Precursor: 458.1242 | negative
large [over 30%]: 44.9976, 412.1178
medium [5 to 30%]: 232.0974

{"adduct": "[M+HCOO]-", "formula": "C20H20ClN5O3", "precursor_ion": "C21H21ClN5O5-", "fragments": "412.1178 C20H19ClN5O3-; 44.9976 CHO2-", "neutral_losses": "CH2O2 (formic acid from the adduct) to 412.1178", "groups": "amide, benzene ring, pyridine, piperidine, aryl chloride", "smiles": "O=C(NCc1ccc2c(c1)OCO2)C1CCCN(c2nnc3c(Cl)cccn23)C1", "name": "N-[(2H-1,3-BENZODIOXOL-5-YL)METHYL]-1-{8-CHLORO-[1,2,4]TRIAZOLO[4,3-A]PYRIDIN-3-YL}PIPERIDINE-3-CARBOXAMIDE", "instrument": "Orbitrap ID-X", "collision_energy": "20% (normalized)"}
